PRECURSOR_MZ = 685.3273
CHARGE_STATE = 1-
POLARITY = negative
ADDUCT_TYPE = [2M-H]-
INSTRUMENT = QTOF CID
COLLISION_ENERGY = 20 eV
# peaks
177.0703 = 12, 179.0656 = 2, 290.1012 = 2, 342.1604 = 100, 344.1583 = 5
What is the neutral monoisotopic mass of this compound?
343.1678
Composition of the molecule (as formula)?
C14H25N5O3S
Formula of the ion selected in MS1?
C28H49N10O6S2-
What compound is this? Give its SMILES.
CCNS(=O)(=O)C1CCN(C(=O)Nc2cnn(C(C)(C)C)c2)C1
